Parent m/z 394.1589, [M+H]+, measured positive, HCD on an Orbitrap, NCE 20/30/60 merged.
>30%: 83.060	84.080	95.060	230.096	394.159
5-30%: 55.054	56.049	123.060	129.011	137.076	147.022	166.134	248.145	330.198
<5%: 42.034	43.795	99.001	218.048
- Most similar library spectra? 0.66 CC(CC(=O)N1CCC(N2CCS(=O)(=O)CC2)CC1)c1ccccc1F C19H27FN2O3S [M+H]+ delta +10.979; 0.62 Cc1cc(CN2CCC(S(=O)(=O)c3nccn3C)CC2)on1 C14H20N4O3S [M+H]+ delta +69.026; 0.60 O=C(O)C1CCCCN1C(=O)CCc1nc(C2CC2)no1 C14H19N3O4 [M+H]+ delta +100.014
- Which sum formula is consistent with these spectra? C19H24FN3O3S
- Identify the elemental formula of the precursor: C19H25FN3O3S+
- Fragment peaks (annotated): 248.145 C15H19FNO+; 230.096 C9H16N3O2S+; 129.011 C4H5N2OS+; 84.080 C5H10N+; 83.060 C4H7N2+
- Give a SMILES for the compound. Cc1cc(CCC(=O)N2CCC(S(=O)(=O)c3nccn3C)CC2)ccc1F
